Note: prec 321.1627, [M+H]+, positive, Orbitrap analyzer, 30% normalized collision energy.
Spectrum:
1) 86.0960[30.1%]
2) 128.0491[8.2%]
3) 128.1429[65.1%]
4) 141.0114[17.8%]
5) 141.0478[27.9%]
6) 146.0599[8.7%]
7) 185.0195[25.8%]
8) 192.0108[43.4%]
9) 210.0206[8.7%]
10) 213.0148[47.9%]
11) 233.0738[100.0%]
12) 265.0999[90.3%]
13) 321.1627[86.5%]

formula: C17H24N2O2S
fragments: 265.0999 C13H17N2O2S+, 233.0738 C12H13N2OS+, 128.1429 C8H18N+
